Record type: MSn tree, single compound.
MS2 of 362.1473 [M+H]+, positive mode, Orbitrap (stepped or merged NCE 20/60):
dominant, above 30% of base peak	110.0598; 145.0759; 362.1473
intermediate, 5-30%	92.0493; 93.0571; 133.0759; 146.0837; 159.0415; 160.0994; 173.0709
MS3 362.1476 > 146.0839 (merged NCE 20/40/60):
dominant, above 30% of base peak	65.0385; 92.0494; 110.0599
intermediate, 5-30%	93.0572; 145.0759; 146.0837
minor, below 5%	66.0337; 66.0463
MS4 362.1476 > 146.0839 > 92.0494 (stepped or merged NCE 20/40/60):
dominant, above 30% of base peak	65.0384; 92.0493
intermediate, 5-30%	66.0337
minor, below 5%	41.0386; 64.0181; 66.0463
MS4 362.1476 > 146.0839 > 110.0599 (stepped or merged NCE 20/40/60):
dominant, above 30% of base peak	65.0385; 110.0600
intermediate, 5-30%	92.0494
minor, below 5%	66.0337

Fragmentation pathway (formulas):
C19H19F3N3O+ -(C10H9F3NO)-> C9H10N2+
Determine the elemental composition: C19H18F3N3O. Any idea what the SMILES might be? Cc1ccn2c(C(=O)N(C)Cc3cccc(C(F)(F)F)c3)c(C)nc2c1.
